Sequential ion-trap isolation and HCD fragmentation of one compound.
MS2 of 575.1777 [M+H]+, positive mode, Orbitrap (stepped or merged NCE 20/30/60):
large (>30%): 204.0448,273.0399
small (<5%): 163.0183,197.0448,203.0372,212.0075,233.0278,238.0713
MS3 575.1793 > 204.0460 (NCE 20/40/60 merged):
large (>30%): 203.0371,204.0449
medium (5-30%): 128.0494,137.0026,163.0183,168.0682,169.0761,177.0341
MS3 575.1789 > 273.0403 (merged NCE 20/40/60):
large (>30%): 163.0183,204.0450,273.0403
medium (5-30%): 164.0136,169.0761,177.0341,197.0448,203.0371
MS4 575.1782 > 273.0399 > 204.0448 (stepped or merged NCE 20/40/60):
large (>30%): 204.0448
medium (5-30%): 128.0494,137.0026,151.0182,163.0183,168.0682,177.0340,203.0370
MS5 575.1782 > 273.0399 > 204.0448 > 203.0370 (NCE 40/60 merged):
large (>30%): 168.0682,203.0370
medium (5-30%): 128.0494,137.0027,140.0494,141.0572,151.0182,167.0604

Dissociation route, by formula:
C27H27ClF3N6O3+ -(C15H18N4O3)-> C12H9ClF3N2+ -(CF3)-> C11H9ClN2+ -(H)-> C11H8ClN2+
What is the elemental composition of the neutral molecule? C27H26ClF3N6O3
Assigned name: Telotristat ethyl
Connectivity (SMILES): CCOC(=O)C(N)Cc1ccc(-c2cc(OC(c3ccc(Cl)cc3-n3ccc(C)n3)C(F)(F)F)nc(N)n2)cc1
